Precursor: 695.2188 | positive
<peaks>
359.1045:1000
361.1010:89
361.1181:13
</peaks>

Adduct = [2M+Na]+
Neutral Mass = 336.1144
Formula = C16H20N2O4S
Instrument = Bruker timsTOF Pro 2
Collision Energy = 60 eV
Ccs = 248.9
